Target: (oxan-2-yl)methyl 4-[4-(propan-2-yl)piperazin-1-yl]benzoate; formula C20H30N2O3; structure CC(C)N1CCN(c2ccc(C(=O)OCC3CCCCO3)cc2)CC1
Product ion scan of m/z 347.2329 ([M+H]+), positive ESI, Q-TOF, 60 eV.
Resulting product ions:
77.039 = 3 "C6H5+";
91.055 = 3 "C7H7+";
103.055 = 3 "C8H7+";
117.058 = 2 "C8H7N+";
118.066 = 11 "C8H8N+";
119.073 = 8 "C8H9N+";
120.081 = 20 "C8H10N+";
146.061 = 6 "C9H8NO+";
148.040 = 4 "C8H6NO2+";
150.055 = 4 "C8H8NO2+";
164.071 = 100 "C9H10NO2+";
189.103 = 14 "C11H13N2O+";
207.114 = 3 "C11H15N2O2+";
262.144 = 14 "C15H20NO3+"
